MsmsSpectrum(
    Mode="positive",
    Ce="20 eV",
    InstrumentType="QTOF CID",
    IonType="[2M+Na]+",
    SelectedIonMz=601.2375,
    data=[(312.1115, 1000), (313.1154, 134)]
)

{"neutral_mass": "289.1227", "formula": "C15H16FN3O2"}
